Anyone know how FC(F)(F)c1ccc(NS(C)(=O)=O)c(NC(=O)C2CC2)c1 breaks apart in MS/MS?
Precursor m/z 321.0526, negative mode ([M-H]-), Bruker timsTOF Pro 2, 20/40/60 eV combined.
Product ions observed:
321.0532 100 C12H12F3N2O3S-
225.0650 51 C11H8F3N2-
243.0758 46 C11H10F3N2O-
155.0429 19 C7H5F2N2-
201.0290 17 C8H4F3N2O-
175.0498 12 C7H6F3N2-
181.0219 12 C8H3F2N2O-
185.0518 10
CCS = 170.0
